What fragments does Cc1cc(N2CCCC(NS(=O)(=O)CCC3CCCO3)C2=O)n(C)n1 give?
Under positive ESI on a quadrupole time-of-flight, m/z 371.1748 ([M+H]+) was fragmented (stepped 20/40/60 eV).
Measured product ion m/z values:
TALL (above 30% of base peak): 124.088 [C6H10N3+],163.043 [C6H11O3S+],164.119 [C9H14N3+],371.176 [C16H27N4O4S+] | MEDIUM (5-30%): 79.055 [C6H7+],81.070 [C6H9+],96.069 [C5H8N2+],97.065 [C6H9O+],113.071 [C5H9N2O+],137.095,207.126 [C10H15N4O+],209.135,209.145 | SHORT (below 5%): 122.073 [C6H8N3+],136.090,179.127
CCS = 189.5
